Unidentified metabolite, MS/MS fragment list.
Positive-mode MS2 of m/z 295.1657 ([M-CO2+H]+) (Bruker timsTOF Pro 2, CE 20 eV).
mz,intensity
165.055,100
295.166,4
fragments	165.055 C9H9O3+
formula	C16H22N2O6
smiles	COc1ccc(C(=O)N2CC(O)C(N(C)CC(=O)O)C2)c(OC)c1
